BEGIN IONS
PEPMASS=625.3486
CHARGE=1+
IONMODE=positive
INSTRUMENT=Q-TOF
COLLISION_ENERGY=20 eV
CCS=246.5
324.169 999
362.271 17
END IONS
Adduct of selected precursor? [2M+Na]+. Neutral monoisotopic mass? 301.1790. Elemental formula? C17H23N3O2. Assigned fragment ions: 324.169 C17H23N3NaO2+.
